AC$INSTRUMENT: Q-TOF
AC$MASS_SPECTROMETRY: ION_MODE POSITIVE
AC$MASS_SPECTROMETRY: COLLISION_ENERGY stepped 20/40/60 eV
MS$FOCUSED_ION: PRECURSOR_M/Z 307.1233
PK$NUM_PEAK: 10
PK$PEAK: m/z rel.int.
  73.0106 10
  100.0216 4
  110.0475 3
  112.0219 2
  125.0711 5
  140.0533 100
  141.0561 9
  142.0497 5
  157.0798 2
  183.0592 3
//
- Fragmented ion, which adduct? [M+H]+
- Formula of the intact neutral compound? C14H18N4O2S
- What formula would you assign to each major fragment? 140.0533 C7H10NS+; 125.0711 C6H9N2O+; 100.0216 C4H6NS+
- Predicted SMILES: CC(C)(NC(=O)Nc1cccnc1OC)c1ncc(C)s1
- State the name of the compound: 1-(2-methoxypyridin-3-yl)-3-[2-(5-methyl-1,3-thiazol-2-yl)propan-2-yl]urea
